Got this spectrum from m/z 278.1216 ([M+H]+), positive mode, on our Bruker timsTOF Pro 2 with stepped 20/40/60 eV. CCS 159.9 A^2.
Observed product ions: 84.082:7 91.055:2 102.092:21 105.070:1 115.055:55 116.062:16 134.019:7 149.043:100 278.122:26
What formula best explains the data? C15H19NO2S
Suggested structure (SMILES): O=C(C1SCCc2ccccc21)N1CCCC1CO
What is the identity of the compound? [1-(3,4-dihydro-1H-2-benzothiopyran-1-carbonyl)pyrrolidin-2-yl]methanol
